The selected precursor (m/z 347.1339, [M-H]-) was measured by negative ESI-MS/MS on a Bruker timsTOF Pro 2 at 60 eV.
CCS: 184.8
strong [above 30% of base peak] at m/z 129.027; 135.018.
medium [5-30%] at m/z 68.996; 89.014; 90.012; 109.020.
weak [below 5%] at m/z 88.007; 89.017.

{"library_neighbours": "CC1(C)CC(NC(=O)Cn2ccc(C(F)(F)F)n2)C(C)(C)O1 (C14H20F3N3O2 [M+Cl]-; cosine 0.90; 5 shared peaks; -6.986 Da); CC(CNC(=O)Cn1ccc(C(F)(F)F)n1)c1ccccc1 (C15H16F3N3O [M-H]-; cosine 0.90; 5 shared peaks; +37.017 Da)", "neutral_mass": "348.1409", "candidate_formulas": "C14H19F3N4O3 (+0.7 ppm), C15H23F2N2O3P (-0.7 ppm), C17H24N4S2 (-8.8 ppm); 72 CHNOPSFCl formulas within 10 ppm", "formula": "C14H19F3N4O3", "precursor_ion": "C14H18F3N4O3-", "name": "2-(methoxymethyl)-N-methyl-1-{2-[3-(trifluoromethyl)-1H-pyrazol-1-yl]acetyl}pyrrolidine-2-carboxamide", "smiles": "CNC(=O)C1(COC)CCCN1C(=O)Cn1ccc(C(F)(F)F)n1"}
